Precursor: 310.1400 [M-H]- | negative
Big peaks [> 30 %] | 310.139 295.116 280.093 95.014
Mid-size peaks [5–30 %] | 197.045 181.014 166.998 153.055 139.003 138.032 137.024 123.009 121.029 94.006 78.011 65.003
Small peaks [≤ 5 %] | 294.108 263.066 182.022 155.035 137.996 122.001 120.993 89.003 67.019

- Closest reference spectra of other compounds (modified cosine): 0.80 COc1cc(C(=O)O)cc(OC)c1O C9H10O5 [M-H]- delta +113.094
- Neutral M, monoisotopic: 311.1481
- State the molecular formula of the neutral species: C14H21N3O5
- Which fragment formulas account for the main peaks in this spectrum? 295.116 C13H17N3O5-, 280.093 C12H14N3O5-, 153.055 C8H9O3-, 137.024 C7H5O3-, 121.029 C7H5O2-
- Losses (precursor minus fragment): CH3 (a methyl radical) to 295.116
- Chemical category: Benzene and substituted derivatives / Benzoic acids and derivatives
- Natural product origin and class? Shikimates and Phenylpropanoids > Phenolic acids (C6-C1)
- Name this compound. Leonurine
- Structure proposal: COc1cc(C(=O)OCCCCN=C(N)N)cc(OC)c1O
- Instrument: Orbitrap ID-X, MSn scans merged into one pseudo-MS2
- Which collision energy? stepped or merged NCE 20/30/40/60
